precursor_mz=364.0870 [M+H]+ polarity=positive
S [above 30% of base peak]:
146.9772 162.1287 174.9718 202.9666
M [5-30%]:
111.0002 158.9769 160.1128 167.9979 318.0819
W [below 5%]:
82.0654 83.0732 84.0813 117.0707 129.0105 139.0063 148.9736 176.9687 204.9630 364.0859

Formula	C19H19Cl2NO2
Fragments	318.0819 C18H18Cl2N+; 202.9666 C8H5Cl2O2+; 174.9718 C7H5Cl2O+; 162.1287 C11H16N+; 160.1128 C11H14N+; 158.9769 C7H5Cl2+; 146.9772 C6H5Cl2+; 111.0002 C6H4Cl+
Diagnostic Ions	84.0813 = tetrahydropyridinium (piperidine type)
Smiles	O=C(O)C(c1ccc(Cl)c(Cl)c1)N1CCC(c2ccccc2)CC1
Instrument	Bruker timsTOF Pro 2
Collision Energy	40 eV
Ccs	190.1
